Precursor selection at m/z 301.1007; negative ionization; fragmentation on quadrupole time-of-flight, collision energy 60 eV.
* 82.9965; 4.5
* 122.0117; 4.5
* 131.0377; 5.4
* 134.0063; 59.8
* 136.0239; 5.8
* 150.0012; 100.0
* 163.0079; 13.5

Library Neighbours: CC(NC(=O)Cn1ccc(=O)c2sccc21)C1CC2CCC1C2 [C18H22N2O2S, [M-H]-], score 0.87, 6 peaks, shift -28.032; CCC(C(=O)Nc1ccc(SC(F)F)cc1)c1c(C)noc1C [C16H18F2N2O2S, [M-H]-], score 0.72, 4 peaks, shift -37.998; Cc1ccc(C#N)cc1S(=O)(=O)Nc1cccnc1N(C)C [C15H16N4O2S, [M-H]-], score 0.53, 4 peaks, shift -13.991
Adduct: [M-H]-
Candidate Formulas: C14H20FO4P (-1.2 ppm), C16H18N2O2S (-3.1 ppm), C8H17ClF2N6O2 (+3.4 ppm), C12H19F4O2P (+6.9 ppm); 50 CHNOPSFCl formulas within 10 ppm
Formula: C16H18N2O2S
Fragments: 163.0079 C8H5NOS-, 150.0012 C7H4NOS-, 136.0239 C7H6NS-, 134.0063 C7H4NS-
Name: N-(dicyclopropylmethyl)-2-{7-oxo-4H,7H-thieno[3,2-b]pyridin-4-yl}acetamide
Smiles: O=C(Cn1ccc(=O)c2sccc21)NC(C1CC1)C1CC1
